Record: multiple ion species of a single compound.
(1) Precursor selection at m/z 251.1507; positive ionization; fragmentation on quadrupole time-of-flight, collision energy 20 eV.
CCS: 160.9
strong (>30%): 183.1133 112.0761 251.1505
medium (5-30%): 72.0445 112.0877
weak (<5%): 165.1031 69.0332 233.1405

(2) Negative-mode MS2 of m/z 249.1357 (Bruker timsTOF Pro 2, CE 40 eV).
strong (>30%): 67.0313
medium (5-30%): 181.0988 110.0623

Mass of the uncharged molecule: 250.1434 from 251.1507 as [M+H]+, 250.1430 from 249.1357 as [M-H]-.
MolecularFormula: C12H18N4O2
Main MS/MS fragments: from the [M+H]+ precursor, 183.1133 C9H15N2O2+, 112.0877 C5H10N3+, 112.0761 C6H10NO+, 72.0445 C3H6NO+
Translate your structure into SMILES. c1ccnn1CCNC(=O)C1CC(C)CC(=O)N1
